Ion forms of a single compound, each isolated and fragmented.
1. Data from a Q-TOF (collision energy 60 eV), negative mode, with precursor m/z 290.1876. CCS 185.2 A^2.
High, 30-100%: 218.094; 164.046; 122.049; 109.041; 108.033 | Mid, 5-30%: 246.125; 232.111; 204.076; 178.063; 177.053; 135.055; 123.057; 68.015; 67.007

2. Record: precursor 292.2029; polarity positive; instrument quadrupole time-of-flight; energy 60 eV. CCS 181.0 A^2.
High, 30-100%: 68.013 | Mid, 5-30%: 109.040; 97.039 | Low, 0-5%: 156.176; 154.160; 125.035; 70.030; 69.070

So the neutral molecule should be 291.1949 from 290.1876 as [M-H]-, 291.1956 from 292.2029 as [M+H]+.
Chemical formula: C16H25N3O2. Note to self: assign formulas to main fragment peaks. from the [M-H]- precursor, 218.094 C11H12N3O2-, 178.063 C8H8N3O2-, 164.046 C7H6N3O2-, 109.041 C5H5N2O-, 108.033 C5H4N2O-. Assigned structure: Cc1nc(C(=O)N2CCC(CCC(C)C)CC2)cc(=O)[nH]1.
